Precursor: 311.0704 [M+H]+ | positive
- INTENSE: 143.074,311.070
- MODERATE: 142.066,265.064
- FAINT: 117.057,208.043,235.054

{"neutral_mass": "310.0623", "candidate_formulas": "C13H14N2O5S (+2.5 ppm), C10H13ClF2N4O3 (-4.2 ppm), C7H16F2N2O7S (-4.9 ppm), C15H12F2O5 (-7.0 ppm), C13H11FN2O6 (+9.7 ppm); 77 CHNOPSFCl formulas within 10 ppm", "formula": "C13H14N2O5S", "fragments": "265.064 C12H13N2O3S+; 143.074 C10H9N+; 142.066 C10H8N+", "smiles": "Cc1ccc(S(=O)(=O)NCC(O)C(=O)O)c2cccnc12", "instrument": "Bruker timsTOF Pro 2", "collision_energy": "20/40/60 eV combined", "ccs": "165.7"}
